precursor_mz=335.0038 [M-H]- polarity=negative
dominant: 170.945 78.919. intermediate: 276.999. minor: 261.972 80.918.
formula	C14H13BrN2O3
fragments	276.999 C12H10BrN2O-; 170.945 C6H4BrO-; 78.919 Br-
smiles	Cn1cc(NC(=O)COc2ccc(Br)cc2)ccc1=O
instrument	Bruker timsTOF Pro 2
collision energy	40 eV
ccs	173.7
